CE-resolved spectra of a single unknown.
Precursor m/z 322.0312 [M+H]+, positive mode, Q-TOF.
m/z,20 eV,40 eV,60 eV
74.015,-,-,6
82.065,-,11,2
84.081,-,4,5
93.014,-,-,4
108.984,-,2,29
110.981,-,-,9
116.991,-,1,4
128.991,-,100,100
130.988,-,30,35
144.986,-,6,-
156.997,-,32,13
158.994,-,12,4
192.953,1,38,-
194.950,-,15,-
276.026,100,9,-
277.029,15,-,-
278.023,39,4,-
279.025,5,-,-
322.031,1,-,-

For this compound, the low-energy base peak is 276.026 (C11H12ClFNO2S+) and the high-energy base peak is 128.991 (C6H3ClF+).
Question: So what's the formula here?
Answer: C12H13ClFNO4S
Question: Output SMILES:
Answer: CC1CCC(C(=O)O)N1S(=O)(=O)c1cc(F)ccc1Cl
